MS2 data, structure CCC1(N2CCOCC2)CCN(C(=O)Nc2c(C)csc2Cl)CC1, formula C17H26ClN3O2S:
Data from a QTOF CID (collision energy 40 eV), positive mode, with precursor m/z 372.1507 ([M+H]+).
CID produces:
{"mz_values": [96.0813,138.0919,95.0860,88.0765,110.0968,100.0760,285.0829,93.0704,112.1121,67.0545,147.9976,70.0659], "intensity_values": [100,47,27,25,20,4,4,4,3,3,2,2], "ion": ["C6H10N+","C8H12NO+","C7H11+","C4H10NO+","C7H12N+","C5H10NO+","C13H18ClN2OS+","C7H9+","C7H14N+","C5H7+","C5H7ClNS+","C4H8N+"]}
